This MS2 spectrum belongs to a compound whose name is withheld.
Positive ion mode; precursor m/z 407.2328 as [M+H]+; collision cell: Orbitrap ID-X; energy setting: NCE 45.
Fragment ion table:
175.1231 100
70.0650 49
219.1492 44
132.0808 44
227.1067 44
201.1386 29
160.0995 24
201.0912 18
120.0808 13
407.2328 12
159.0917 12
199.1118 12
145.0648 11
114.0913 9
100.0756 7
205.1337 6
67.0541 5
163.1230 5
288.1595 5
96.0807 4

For [M+H]+ the neutral molecule weighs 407.2328 - 1.0073 = 406.2255.
Even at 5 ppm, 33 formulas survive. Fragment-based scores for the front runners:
C25H30N2O3 -0.3 ppm, 100%
C20H31ClN6O +1.8 ppm, 99%
C19H31N6O2P +2.2 ppm, 99%
C22H31FN2O4 -3.1 ppm, 100%
Result: C25H30N2O3 (-0.3 ppm, RDBE 12). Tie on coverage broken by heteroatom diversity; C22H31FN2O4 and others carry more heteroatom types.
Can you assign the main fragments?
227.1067 C15H15O2+, loss of C10H16N2O
219.1492 C13H19N2O+, loss of C12H12O2
175.1231 C11H15N2+, loss of C14H16O3
132.0808 C9H10N+, loss of C16H21NO3
70.0650 C4H8N+, loss of C21H23NO3
Each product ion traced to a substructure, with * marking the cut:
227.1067 *CC(*)COc1ccc2oc3c(c2c1)CCCC3
219.1492 *CC(O)CN1CCN(c2ccccc2)CC1
175.1231 *CN1CCN(c2ccccc2)CC1
This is 1-(4-phenyl-1-piperazinyl)-3-(6,7,8,9-tetrahydrodibenzo[b,d]furan-2-yloxy)-2-propanol (C25H30N2O3): OC(COc1ccc2oc3c(c2c1)CCCC3)CN1CCN(c2ccccc2)CC1
